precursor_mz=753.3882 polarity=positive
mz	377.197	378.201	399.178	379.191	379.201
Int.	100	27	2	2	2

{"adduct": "[2M+H]+", "formula": "C22H24N4O2", "rdbe": "13", "instrument": "Bruker timsTOF Pro 2", "collision_energy": "20 eV", "ccs": "266.6"}
